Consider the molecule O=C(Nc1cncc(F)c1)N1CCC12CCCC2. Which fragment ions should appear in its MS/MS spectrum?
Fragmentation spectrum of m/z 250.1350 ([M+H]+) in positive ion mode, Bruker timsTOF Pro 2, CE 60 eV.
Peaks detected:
#MZ,RA,annotation
96.026,1000,C5H3FN+
139.031,946,C6H4FN2O+
113.052,794,C5H6FN2+
84.026,283,
86.041,247,
76.020,128,
93.046,97,
119.025,97,C6H3N2O+
